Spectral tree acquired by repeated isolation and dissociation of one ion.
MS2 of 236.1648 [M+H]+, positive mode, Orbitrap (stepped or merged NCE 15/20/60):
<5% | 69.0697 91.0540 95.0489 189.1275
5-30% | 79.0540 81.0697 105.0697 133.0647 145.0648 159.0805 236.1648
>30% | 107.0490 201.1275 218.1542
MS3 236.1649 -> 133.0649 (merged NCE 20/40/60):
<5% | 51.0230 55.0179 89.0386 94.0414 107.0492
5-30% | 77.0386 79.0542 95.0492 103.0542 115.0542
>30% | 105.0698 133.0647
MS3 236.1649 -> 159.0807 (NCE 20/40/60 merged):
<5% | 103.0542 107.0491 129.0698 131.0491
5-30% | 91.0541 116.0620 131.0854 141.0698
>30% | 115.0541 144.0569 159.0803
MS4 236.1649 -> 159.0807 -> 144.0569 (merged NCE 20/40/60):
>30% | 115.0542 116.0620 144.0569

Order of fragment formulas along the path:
C14H22NO2+ -(C5H13NO)-> C9H9O+
C14H22NO2+ -(C3H11NO)-> C11H11O+ -(CH3)-> C10H8O+
formula: C14H21NO2
class: Organooxygen compounds / Alcohols and polyols
smiles: NCC(c1ccc(O)cc1)C1(O)CCCCC1
